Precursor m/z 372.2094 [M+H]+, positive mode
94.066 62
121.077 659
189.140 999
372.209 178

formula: C21H26FN3O2
rdbe: 10
groups: amide, methoxy, benzene ring, pyrazole, aryl fluoride
smiles: COc1ccc(CC(=O)NC2CCCc3cn(C4CCCC4)nc32)cc1F
name: N-(2-cyclopentyl-4,5,6,7-tetrahydro-2H-indazol-7-yl)-2-(3-fluoro-4-methoxyphenyl)acetamide
instrument: Bruker timsTOF Pro 2
collision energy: 20/40/60 eV combined
ccs: 192.0
